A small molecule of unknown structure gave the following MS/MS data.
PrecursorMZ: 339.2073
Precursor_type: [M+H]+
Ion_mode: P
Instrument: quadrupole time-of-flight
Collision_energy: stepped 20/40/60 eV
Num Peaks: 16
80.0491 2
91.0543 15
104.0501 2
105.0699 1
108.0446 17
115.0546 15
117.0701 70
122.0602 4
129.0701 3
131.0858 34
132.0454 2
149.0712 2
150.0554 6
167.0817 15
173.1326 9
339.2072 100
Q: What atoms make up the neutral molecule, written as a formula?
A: C21H26N2O2
Q: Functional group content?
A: amide, benzene ring, pyridine
Q: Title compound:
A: N-{7,7-dimethyl-6,7,8,9-tetrahydro-5H-benzo[7]annulen-5-yl}-3-(6-oxo-1,6-dihydropyridin-3-yl)propanamide
Q: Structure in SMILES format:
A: CC1(C)CCc2ccccc2C(NC(=O)CCc2ccc(=O)[nH]c2)C1
